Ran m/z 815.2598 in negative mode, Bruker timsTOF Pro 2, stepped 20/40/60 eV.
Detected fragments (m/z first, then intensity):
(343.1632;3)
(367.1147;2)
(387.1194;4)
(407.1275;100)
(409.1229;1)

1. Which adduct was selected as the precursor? [2M-H]-
2. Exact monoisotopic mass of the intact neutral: 408.1331
3. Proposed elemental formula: C17H23F3N2O4S
